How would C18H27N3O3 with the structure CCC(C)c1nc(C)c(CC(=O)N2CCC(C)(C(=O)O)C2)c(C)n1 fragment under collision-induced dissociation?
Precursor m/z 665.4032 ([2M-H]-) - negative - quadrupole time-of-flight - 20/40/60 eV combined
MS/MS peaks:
# m/z Int. ion
332.198 1.00 C18H26N3O3-
128.072 0.35 C6H10NO2-
203.118 0.12 C12H15N2O-
177.139 0.02 C11H17N2-
Ion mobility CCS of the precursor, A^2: 271.1
